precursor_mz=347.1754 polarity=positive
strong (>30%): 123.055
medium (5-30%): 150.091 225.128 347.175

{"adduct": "[M+H]+", "formula": "C22H22N2O2", "rdbe": "13", "smiles": "CCOc1ccc(C(Cc2ccccc2)NC(=O)c2ccncc2)cc1", "instrument": "Orbitrap ID-X", "collision_energy": "30% (normalized)"}
